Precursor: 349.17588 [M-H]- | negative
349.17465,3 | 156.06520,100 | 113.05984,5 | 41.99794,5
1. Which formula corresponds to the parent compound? C18H26N2O5
2. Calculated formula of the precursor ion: C18H25N2O5-
3. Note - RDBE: 7
4. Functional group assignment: carboxylic acid; methoxy; urea; benzene ring
5. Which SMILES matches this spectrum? COc1cc2c(cc1OC)CN(C(=O)NC(CC(C)C)C(=O)O)CC2
6. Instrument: Orbitrap ID-X
7. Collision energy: NCE 20%
